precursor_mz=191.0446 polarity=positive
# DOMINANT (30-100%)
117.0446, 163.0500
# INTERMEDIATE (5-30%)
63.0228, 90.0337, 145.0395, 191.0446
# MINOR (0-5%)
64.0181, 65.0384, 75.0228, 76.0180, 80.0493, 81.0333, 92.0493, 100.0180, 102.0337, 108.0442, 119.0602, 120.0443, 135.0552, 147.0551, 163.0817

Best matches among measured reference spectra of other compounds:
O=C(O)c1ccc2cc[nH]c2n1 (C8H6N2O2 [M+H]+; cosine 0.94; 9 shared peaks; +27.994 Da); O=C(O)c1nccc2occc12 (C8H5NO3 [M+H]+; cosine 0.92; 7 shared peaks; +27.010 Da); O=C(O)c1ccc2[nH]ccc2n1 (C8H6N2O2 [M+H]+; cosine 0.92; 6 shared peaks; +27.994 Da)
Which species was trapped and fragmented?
[M+H]+
Formula:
C9H6N2O3
Peak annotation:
163.0500 C8H7N2O2+, 147.0551 C8H7N2O+, 145.0395 C8H5N2O+, 117.0446 C7H5N2+
Functional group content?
carboxylic acid; pyridine
Propose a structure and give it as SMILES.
O=C(O)c1ccc2c(=O)[nH]ccc2n1
Which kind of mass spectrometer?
Orbitrap ID-X, MSn scans merged into one pseudo-MS2
Energy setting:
stepped or merged NCE 20/30/40/60
